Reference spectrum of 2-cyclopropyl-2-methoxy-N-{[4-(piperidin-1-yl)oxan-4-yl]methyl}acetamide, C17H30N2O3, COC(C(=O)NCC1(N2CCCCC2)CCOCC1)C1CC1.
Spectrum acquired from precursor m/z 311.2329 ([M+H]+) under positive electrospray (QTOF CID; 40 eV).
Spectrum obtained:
data = [(79.0548, 80, "C6H7+"), (84.0812, 134, "C5H10N+"), (85.0654, 309, "C5H9O+"), (86.0971, 999, "C5H12N+"), (94.0657, 139, "C6H8N+"), (95.0495, 249, "C6H7O+"), (97.0654, 478, "C6H9O+"), (98.0610, 583, "C5H8NO+"), (112.0759, 118, "C6H10NO+"), (164.1072, 156, "C10H14NO+"), (166.1230, 108, "C10H16NO+"), (194.1183, 873, "C11H16NO2+")]
